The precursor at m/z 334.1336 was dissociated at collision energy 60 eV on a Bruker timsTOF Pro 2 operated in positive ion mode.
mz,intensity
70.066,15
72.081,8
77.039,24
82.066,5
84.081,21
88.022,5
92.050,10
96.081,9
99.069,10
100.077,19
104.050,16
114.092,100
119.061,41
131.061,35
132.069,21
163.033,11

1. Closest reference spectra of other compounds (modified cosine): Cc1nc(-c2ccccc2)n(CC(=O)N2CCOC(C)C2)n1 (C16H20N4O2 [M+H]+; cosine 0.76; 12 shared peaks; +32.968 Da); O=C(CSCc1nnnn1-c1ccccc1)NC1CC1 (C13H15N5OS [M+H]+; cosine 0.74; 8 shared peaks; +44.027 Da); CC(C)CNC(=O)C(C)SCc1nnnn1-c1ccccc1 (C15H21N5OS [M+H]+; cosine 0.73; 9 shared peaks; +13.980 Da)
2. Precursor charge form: [M+H]+
3. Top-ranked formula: C15H19N5O2S
4. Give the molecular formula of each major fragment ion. 114.092 C6H12NO+, 100.077 C5H10NO+, 84.081 C5H10N+, 77.039 C6H5+, 70.066 C4H8N+
5. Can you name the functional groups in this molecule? amide, thioether, benzene ring, morpholine
6. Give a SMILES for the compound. CC1CN(C(=O)CSCc2nnnn2-c2ccccc2)CCO1
